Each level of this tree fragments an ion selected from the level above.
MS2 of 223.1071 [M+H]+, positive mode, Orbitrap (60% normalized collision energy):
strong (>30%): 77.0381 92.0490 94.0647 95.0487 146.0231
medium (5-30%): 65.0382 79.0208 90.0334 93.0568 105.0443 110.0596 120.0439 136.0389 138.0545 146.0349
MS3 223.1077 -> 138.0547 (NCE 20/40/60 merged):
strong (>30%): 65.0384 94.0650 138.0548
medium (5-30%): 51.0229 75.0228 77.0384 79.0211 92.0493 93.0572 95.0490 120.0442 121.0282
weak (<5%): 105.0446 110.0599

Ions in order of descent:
C11H15N2O3+ -(C4H7NO)-> C7H8NO2+
- Best-fit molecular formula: C11H14N2O3
- Inferred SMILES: C(=O)(O)c1cccc(NC(=O)NC(C)C)c1
